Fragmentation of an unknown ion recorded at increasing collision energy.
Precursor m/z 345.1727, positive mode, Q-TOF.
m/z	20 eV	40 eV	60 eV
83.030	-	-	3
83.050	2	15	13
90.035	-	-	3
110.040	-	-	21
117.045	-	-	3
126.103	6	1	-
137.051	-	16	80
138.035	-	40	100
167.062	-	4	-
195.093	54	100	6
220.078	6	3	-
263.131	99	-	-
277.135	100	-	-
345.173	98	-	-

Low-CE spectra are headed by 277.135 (C15H18FN2O2+); high-CE spectra are headed by 138.035 (C7H5FNO+).
Which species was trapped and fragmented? [M+H]+. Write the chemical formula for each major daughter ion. 277.135 C15H18FN2O2+; 263.131 C13H16FN4O+; 195.093 C10H12FN2O+; 138.035 C7H5FNO+; 137.051 C7H6FN2+; 110.040 C6H5FN+; 83.050 C5H7O+. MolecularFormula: C18H21FN4O2. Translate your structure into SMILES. CC1CC1C(=O)Nc1ccc(F)cc1C(=O)NCCCn1ccnc1.
